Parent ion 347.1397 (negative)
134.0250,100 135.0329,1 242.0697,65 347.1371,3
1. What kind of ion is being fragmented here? [M-H]-
2. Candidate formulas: C21H20N2O3 (-1.2 ppm), C19H17FN6 (-8.3 ppm), C16H26ClFN2OS (+9.0 ppm); 66 CHNOPSFCl formulas within 10 ppm
3. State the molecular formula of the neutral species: C21H20N2O3
4. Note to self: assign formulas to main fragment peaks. 242.0697 C13H10N2O3-; 134.0250 C7H4NO2-
5. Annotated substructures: amide, benzene ring, pyridine
6. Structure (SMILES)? c1(C(C)Oc2ccccc2NC(=O)c2ccn(C)c(=O)c2)ccccc1
7. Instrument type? Bruker timsTOF Pro 2
8. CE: stepped 20/40/60 eV
9. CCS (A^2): 187.5
